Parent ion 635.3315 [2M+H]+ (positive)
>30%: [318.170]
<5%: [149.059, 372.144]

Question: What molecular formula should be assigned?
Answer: C18H23NO4
Question: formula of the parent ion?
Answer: C36H47N2O8+
Question: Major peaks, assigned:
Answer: 318.170 C18H24NO4+, 149.059 C9H9O2+
Question: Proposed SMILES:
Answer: COc1cc(C(=O)N2CCC(C(=O)O)C3CCCC32)ccc1C
Question: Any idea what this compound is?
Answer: 1-(3-methoxy-4-methylbenzoyl)-octahydro-1H-cyclopenta[b]pyridine-4-carboxylic acid
Question: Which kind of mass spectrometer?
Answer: Bruker timsTOF Pro 2
Question: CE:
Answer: 20 eV
Question: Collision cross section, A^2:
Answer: 240.9
